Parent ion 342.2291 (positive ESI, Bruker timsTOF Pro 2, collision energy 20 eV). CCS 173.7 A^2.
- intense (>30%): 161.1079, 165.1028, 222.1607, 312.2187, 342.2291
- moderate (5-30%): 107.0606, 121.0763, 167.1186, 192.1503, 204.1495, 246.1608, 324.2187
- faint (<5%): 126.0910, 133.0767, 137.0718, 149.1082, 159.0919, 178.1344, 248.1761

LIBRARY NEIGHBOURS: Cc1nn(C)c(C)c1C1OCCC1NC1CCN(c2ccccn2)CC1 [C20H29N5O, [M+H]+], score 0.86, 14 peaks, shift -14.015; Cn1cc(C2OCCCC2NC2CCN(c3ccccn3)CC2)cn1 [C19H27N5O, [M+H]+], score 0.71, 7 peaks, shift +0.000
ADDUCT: [M+H]+
FORMULA: C19H27N5O
FRAGMENTS: 324.2187 C19H26N5+; 312.2187 C18H26N5+; 222.1607 C12H20N3O+; 192.1503 C11H18N3+; 165.1028 C9H13N2O+; 161.1079 C10H13N2+; 121.0763 C7H9N2+; 107.0606 C6H7N2+
NEUTRAL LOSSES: H2O (water) to 324.2187, CH2O (formaldehyde) to 312.2187
SMILES: Cc1nn(C)cc1C1OCCC1NC1CCN(c2ccccn2)CC1
